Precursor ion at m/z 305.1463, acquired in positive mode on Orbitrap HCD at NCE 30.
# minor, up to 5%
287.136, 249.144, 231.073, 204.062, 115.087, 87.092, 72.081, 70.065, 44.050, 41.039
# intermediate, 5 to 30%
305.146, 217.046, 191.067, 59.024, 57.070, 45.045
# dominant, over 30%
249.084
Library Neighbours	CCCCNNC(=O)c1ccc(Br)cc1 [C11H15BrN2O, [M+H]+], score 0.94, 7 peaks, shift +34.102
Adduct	[M+H]+
Neutral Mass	304.1387
Candidate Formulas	C12H24N4OS2 (-0.4 ppm), C17H18F2N2O (+1.0 ppm), C14H19F3N2O2 (-2.8 ppm); 13 CHNOPSFCl formulas within 5 ppm
Formula	C17H18F2N2O
Precursor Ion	C17H19F2N2O+
Rdbe	9
Smiles	CCCCNNC(=O)c1ccc(-c2cccc(F)c2F)cc1
